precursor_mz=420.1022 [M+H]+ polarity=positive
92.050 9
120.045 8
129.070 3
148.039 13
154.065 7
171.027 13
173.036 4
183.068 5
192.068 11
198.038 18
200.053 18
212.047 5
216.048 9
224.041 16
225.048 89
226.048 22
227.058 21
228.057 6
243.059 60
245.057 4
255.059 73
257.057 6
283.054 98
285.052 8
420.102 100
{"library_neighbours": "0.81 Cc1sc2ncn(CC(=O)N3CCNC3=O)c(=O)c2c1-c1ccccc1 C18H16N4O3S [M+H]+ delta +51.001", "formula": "C22H17N3O4S", "groups": "amide, benzene ring, thiophene, pyrimidine", "smiles": "c12c(-c3ccccc3)c(C)sc1ncn(CC(=O)Nc1ccc3c(c1)OCO3)c2=O", "instrument": "Bruker timsTOF Pro 2", "collision_energy": "stepped 20/40/60 eV", "ccs": "202.3"}
